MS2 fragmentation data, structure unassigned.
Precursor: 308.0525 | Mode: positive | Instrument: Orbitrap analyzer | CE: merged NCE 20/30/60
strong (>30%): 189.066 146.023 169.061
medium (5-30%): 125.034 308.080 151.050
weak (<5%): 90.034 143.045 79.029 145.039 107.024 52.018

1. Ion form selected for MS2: [M+H]+
2. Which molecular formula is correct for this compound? C13H13N3O2S2
3. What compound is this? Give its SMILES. O=c1[nH]c2ccccc2c(=O)n1CCSC1=NCCS1
